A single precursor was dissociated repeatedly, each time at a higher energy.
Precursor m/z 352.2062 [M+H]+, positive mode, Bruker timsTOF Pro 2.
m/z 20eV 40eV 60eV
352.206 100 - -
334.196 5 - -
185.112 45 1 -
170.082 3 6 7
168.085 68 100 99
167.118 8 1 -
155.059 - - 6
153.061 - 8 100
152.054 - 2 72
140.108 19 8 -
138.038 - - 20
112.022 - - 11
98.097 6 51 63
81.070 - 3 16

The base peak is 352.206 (C18H30N3O2S+) when the collision energy is low and 153.061 (C8H11NS+) when it is high.
FORMULA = C18H29N3O2S
SMILES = CC(=O)NC(CC1CCC1)C(=O)NC(C)c1nc(C(C)(C)C)cs1
